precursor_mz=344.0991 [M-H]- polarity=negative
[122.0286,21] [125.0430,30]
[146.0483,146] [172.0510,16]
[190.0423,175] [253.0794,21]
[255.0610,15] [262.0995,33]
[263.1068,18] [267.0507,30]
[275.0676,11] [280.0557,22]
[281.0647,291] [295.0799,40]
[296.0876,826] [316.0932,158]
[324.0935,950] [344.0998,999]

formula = C16H16FN5OS
precursor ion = C16H15FN5OS-
fragments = 324.0935 C16H14N5OS-
neutral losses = FH (hydrogen fluoride) to 324.0935
smiles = CCc1cc(C(=O)Nc2cc(-n3nnnc3C)ccc2F)sc1C
instrument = Bruker timsTOF Pro 2
collision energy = 20 eV
ccs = 186.3
